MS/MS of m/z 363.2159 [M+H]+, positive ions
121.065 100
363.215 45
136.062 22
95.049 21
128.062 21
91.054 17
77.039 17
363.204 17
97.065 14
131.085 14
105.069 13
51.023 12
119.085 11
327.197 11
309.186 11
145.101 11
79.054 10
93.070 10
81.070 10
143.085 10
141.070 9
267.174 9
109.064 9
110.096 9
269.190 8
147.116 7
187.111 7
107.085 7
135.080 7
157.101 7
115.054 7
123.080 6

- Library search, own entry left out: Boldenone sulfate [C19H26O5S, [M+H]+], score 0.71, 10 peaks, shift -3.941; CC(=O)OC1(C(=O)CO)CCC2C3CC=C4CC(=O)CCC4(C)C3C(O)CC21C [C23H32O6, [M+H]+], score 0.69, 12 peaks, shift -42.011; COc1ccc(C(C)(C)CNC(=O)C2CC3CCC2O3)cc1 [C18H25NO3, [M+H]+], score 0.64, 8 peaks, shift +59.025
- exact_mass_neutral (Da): 362.2093
- Which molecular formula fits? C21H30O5
- What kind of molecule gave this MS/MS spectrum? Lipids and lipid-like molecules > Steroids and steroid derivatives > Hydroxysteroids
- NP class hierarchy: Terpenoids / Steroids / Pregnane steroids
- Which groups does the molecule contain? ketone; alcohol; steroid-type tetracycle
- SMILES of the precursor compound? CC12CCC(=O)C=C1CCC1C2C(O)CC2(C)C1CCC2(O)C(=O)CO
- Record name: hydrocortisone
- Dominant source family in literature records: Hominidae
- Instrument: Orbitrap ID-X, MSn scans merged into one pseudo-MS2
- Which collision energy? stepped or merged NCE 20/30/40/60
